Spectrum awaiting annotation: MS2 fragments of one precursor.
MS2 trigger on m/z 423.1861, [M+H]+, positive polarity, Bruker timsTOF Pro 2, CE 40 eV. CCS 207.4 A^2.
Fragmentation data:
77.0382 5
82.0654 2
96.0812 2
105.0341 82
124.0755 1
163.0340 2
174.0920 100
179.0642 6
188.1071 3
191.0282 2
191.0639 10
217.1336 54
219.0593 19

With [M+H]+ as the ion type, we get M = 423.1861 - 1.0073 = 422.1788.
Taking C23H26N4O2S from the 164 candidates at 10 ppm (+2.8 ppm error, RDBE 13).
Fragment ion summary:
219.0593 C11H11N2OS+, loss of C12H16N2O
217.1336 C13H17N2O+, loss of C10H10N2OS
191.0639 C10H11N2S+, loss of C13H16N2O2
179.0642 C9H11N2S+, loss of C14H16N2O2
174.0920 C11H12NO+, loss of C12H15N3OS
105.0341 C7H5O+, loss of C16H22N4OS; benzoyl
77.0382 C6H5+, loss of C17H22N4O2S; phenyl
Best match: CCN(C(=O)CN1CCC(NC(=O)c2ccccc2)CC1)c1nc2ccccc2s1 [C23H26N4O2S]
